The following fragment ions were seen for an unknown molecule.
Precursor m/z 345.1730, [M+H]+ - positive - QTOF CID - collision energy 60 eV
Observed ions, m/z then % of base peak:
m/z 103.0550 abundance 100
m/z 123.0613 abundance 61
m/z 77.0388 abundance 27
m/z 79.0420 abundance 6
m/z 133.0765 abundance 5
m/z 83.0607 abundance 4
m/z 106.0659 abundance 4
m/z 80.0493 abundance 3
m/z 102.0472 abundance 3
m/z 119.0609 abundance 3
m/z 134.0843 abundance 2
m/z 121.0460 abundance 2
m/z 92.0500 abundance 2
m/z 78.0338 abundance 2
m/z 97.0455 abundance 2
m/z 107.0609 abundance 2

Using [M+H]+, the arithmetic 345.1730 - 1.0073 gives 344.1657 Da for M.
54 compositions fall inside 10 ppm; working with C18H21FN4O2 (+2.5 ppm; RDBE 10).
Peak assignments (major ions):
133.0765 C8H9N2+, loss of C10H13FN2O2
123.0613 C8H8F+, loss of C10H14N4O2
83.0607 C4H7N2+, loss of C14H15FN2O2
77.0388 C6H5+, loss of C12H17FN4O2; phenyl
Annotation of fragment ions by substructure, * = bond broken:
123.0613 *C(C)c1cccc(F)c1
83.0607 *N1CCN(*)CC1
77.0388 *c1cccc(*)c1
Candidate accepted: COC(=O)c1ccc(N2CCN(C(C)c3cccc(F)c3)CC2)nn1, C18H21FN4O2.
